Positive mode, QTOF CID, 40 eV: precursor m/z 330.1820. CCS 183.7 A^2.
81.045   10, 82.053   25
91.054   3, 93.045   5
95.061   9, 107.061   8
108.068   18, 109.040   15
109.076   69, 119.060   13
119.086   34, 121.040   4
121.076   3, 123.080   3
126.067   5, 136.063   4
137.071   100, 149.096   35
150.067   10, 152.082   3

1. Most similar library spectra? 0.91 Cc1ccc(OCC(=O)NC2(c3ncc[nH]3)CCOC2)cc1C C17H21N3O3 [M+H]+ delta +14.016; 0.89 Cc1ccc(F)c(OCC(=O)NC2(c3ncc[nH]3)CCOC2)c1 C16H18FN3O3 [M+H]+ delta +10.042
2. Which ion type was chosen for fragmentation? [M+H]+
3. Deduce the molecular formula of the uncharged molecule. C18H23N3O3
4. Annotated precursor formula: C18H24N3O3+
5. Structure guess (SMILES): Cc1cc(C)c(OCC(=O)NC2(c3ncc[nH]3)CCOC2)c(C)c1
